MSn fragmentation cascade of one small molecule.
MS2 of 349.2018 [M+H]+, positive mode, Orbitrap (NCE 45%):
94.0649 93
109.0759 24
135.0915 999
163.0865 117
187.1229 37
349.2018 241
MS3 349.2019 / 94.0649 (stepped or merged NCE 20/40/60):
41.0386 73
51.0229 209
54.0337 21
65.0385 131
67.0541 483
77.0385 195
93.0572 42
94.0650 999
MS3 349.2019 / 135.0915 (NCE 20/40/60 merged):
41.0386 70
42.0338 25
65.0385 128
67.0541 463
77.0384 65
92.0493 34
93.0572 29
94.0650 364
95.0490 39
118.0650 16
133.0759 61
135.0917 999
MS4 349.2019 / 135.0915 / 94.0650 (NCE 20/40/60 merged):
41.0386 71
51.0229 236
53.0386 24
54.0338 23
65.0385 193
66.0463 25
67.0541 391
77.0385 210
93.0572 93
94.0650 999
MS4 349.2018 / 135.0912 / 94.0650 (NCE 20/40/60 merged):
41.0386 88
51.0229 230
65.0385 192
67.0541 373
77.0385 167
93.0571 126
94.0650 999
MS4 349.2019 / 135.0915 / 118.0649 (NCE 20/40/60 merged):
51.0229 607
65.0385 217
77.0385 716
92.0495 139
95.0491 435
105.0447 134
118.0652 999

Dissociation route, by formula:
C21H25N4O+, minus C15H17N3O gives C6H8N+
C21H25N4O+, minus C13H14N2O gives C8H11N2+, minus C2H3N gives C6H8N+
C21H25N4O+, minus C13H14N2O gives C8H11N2+, minus C2H3N gives C6H8N+
C21H25N4O+, minus C13H14N2O gives C8H11N2+, minus H3N gives C8H8N+
FORMULA: C21H24N4O
SMILES: Cc1nc2c([nH]1)CC(C(=O)N1CCC(C#N)(c3ccccc3)CC1)CC2
